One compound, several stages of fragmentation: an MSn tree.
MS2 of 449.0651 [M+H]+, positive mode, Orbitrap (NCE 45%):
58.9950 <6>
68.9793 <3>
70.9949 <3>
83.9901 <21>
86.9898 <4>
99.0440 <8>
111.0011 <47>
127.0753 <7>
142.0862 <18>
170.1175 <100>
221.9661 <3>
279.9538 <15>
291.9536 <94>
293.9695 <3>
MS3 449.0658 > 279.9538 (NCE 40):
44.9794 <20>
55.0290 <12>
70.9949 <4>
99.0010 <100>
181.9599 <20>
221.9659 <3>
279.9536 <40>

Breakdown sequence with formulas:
C19H22BrN4O2S+ -(C9H15NO2)-> C10H7BrN3S+
{"formula": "C19H21BrN4O2S", "smiles": "CCOC(=O)C1CCCN(Cc2cn3c(-c4ccc(Br)cc4)nnc3s2)C1"}
